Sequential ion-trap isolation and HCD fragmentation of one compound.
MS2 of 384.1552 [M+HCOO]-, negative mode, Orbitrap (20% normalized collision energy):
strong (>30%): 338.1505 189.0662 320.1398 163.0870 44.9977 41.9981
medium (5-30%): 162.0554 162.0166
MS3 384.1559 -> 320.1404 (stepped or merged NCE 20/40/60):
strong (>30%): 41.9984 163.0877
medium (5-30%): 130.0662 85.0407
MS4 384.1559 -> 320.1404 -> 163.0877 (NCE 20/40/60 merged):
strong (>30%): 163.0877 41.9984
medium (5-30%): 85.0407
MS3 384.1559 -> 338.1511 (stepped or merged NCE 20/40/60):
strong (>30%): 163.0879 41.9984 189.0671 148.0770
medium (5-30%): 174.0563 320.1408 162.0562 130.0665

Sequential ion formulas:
C20H22N3O5- -(CH4O3)-> C19H18N3O2- -(C10H7NO)-> C9H11N2O-
C20H22N3O5- -(CH2O2)-> C19H20N3O3-
Which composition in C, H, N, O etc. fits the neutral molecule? C19H21N3O3
Proposed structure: O=C(NCCNC(=O)c1ccccc1)NC1c2ccccc2CC1O
